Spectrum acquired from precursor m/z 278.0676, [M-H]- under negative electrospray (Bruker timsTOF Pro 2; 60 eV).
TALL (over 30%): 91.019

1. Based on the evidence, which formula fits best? C13H13NO6
2. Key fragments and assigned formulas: 91.019 C6H3O-
3. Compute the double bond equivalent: 8
4. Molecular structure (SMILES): O=C(NC1CCOC1C(=O)O)c1cccc2c1OCO2
